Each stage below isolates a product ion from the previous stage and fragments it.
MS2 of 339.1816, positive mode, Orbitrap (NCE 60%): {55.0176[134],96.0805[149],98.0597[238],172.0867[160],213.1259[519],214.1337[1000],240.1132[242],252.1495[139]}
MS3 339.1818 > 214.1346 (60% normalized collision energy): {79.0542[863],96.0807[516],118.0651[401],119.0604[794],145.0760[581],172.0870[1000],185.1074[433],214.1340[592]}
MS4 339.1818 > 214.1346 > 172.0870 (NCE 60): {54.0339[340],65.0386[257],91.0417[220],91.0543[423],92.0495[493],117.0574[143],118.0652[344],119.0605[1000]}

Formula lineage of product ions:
C19H23N4O2+ -(C6H7NO2)-> C13H16N3+ -(C3H6)-> C10H10N3+
Adduct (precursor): [M+H]+. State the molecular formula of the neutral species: C19H22N4O2. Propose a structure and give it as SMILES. O=C1CCCC(C(=O)Nc2ccc(-c3ncc4n3CCCC4)cc2)N1.
